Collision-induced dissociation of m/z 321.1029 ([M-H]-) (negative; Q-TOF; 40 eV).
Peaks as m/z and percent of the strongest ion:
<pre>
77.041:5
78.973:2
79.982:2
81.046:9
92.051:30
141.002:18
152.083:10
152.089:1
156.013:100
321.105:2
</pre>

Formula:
C14H18N4O3S
What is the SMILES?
Cn1cc(CNC(=O)CCNS(=O)(=O)c2ccccc2)cn1
